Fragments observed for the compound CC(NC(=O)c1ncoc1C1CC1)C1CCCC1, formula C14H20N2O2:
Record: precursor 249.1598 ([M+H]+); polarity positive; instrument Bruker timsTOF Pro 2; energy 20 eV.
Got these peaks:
Ion m/z:
136.0399 153.0666 97.1015 249.1604 108.0450 154.0506
Relative:
1.00 0.40 0.14 0.06 0.05 0.03
label:
[C7H6NO2+] [C7H9N2O2+] [C7H13+] [C14H21N2O2+] [C6H6NO+] -
Ion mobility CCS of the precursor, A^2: 157.7
